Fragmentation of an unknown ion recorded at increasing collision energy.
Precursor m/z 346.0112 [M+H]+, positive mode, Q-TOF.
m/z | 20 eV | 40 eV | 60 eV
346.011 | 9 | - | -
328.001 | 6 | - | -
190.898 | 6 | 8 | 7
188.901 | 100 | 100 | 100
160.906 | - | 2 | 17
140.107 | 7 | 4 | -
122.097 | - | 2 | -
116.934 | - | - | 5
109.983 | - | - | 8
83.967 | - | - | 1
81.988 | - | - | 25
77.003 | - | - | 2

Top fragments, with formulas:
188.901 C5H2BrOS+; 160.906 C4H2BrS+; 81.988 C4H2S+
Determine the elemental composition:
C13H16BrNO3S
Assigned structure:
O=C(O)CCC1CCCCN1C(=O)c1sccc1Br
